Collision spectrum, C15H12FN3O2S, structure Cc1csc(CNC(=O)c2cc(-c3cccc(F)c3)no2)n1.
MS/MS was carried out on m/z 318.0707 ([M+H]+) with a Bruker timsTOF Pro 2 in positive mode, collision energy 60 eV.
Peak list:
strong (>30%): 70.996 72.004 112.023
medium (5-30%): 75.024 85.012 95.030 107.030 134.041 162.037
weak (<5%): 68.051 74.016
CCS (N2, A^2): 177.6
